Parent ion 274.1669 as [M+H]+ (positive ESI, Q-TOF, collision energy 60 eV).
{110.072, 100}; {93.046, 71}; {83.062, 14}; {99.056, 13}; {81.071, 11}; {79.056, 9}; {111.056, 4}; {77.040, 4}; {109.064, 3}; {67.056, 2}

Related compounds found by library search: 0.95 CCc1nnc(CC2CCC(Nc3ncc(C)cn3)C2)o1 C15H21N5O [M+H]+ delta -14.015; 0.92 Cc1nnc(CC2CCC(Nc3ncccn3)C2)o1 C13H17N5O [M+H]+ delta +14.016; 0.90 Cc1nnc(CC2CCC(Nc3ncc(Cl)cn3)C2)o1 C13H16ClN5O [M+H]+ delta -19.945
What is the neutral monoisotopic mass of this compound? 273.1590
Candidate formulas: C6H21ClFN9 (+1.4 ppm), C14H19N5O (+2.4 ppm), C9H19F4N5 (+7.2 ppm); 10 CHNOPSFCl formulas within 10 ppm
Suggest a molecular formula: C14H19N5O
Inferred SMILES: C1(Cc2nnc(C)o2)CCC(Nc2ncc(C)cn2)C1
Substance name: 5-methyl-N-[(1S,3R)-3-[(5-methyl-1,3,4-oxadiazol-2-yl)methyl]cyclopentyl]pyrimidin-2-amine
